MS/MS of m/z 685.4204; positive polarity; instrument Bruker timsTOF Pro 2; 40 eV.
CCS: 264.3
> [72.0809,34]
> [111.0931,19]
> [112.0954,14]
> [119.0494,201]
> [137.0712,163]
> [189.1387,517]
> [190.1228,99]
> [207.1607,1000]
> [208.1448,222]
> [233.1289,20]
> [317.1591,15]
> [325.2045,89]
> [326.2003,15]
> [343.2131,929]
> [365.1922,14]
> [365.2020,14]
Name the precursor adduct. [2M+H]+
Proposed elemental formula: C19H26N4O2
Can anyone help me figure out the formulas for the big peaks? 343.2131 C19H27N4O2+; 208.1448 C11H18N3O+; 207.1607 C11H19N4+; 189.1387 C12H17N2+; 119.0494 C8H7O+
Known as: 2-methyl-N-{3-[(1-propyl-1H-pyrazol-4-yl)formamido]butan-2-yl}benzamide
Best-matching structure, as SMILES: CCCn1cc(C(=O)NC(C)C(C)NC(=O)c2ccccc2C)cn1
